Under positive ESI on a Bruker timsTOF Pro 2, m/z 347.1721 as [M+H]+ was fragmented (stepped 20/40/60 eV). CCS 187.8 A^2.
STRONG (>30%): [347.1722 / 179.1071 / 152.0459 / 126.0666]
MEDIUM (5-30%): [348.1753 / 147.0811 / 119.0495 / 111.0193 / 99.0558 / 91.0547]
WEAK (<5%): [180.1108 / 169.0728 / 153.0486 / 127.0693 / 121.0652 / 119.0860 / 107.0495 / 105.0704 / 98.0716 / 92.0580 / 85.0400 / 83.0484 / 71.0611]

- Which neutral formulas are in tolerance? C14H23FN4O5 (-1.2 ppm), C17H22N4O4 (+2.1 ppm), C14H26ClF3N2O2 (+3.9 ppm), C13H26F3N2O3P (+4.4 ppm); 54 CHNOPSFCl formulas within 10 ppm
- Which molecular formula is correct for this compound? C17H22N4O4
- Identify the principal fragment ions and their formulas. 179.1071 C11H15O2+, 152.0459 C6H6N3O2+, 126.0666 C5H8N3O+
- What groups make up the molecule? methoxy, urea, benzene ring, pyrimidine
- Report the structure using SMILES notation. CCOc1ccc(C(COC)NC(=O)Nc2cncnc2OC)cc1
